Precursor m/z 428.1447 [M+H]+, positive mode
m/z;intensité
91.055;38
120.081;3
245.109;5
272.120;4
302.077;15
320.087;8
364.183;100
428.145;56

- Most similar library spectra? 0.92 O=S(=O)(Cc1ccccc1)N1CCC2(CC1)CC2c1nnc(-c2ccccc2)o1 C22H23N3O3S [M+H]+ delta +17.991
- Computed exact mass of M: 427.1366
- Possible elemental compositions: C22H22FN3O3S (+1.9 ppm), C18H24ClFN5O2P (+8.0 ppm), C25H18FN3O3 (+9.8 ppm); 195 CHNOPSFCl formulas within 10 ppm
- Elemental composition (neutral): C22H22FN3O3S
- What's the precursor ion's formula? C22H23FN3O3S+
- What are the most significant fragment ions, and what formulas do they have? 320.087 C15H15FN3O2S+, 302.077 C15H13FN3OS+, 272.120 C15H15FN3O+, 245.109 C14H14FN2O+, 91.055 C7H7+
- Structural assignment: O=S(=O)(Cc1ccccc1)N1CCC2(CC1)CC2c1nnc(-c2cccc(F)c2)o1
- Instrument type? Bruker timsTOF Pro 2
- CE: 20 eV
- CCS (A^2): 197.1
